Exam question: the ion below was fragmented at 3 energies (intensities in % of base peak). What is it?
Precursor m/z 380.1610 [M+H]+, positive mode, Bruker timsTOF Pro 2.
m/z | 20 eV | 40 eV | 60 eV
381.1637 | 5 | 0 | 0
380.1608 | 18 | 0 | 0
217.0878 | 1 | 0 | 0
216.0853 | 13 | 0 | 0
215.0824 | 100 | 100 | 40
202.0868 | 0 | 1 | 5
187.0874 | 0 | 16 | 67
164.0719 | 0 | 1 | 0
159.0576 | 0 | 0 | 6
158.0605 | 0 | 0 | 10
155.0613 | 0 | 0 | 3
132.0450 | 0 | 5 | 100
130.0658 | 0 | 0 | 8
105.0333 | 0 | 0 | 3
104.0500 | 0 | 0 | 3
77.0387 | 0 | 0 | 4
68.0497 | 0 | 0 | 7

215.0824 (C12H11N2O2+) is most intense at low collision energy but is overtaken by 132.0450 (C8H6NO+) at high collision energy.
1. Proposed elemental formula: C21H21N3O4
2. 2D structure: Cn1c(CCC(=O)Nc2ccc3c(c2)OCCCO3)nc2ccccc2c1=O
3. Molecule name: N-(3,4-dihydro-2H-1,5-benzodioxepin-7-yl)-3-(3-methyl-4-oxo-3,4-dihydroquinazolin-2-yl)propanamide
